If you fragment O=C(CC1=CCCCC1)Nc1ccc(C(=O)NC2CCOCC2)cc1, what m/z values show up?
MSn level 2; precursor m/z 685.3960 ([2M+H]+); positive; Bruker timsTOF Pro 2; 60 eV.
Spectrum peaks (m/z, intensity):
strong (>30%): 120.045 242.118
medium (5-30%): 146.025
weak (<5%): 121.027
Collision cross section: 277.9
